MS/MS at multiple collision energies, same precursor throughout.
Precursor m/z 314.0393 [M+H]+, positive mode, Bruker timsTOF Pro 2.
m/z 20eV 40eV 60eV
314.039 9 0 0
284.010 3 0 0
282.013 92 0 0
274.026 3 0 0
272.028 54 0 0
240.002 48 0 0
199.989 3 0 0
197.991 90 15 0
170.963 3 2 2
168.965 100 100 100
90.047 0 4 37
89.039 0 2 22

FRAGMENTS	282.013 C12H13BrNO2+, 272.028 C11H15BrNO2+, 240.002 C10H11BrNO+, 197.991 C8H9BrN+, 168.965 C7H6Br+, 90.047 C7H6+, 89.039 C7H5+
FORMULA	C13H16BrNO3
SMILES	c1ccc(Br)cc1CN(CCC(=O)OC)C(C)=O
